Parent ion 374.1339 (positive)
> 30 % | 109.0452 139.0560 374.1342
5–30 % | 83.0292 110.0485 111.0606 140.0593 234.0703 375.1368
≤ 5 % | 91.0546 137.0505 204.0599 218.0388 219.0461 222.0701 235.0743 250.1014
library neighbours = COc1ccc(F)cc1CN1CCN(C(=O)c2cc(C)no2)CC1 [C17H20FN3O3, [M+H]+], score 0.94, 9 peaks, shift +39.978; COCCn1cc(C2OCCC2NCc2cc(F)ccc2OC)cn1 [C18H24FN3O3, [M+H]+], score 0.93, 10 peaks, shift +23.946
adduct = [M+H]+
formula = C19H20FN3O2S
diagnostic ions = 109.0452 = fluorobenzyl; 91.0546 = benzyl/tropylium
groups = methoxy, thioether, benzene ring, aryl fluoride
smiles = n1nc(-c2ccccc2OC)n(CC)c1SCc1cc(F)ccc1OC
instrument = Bruker timsTOF Pro 2
collision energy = 20/40/60 eV combined
ccs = 184.6
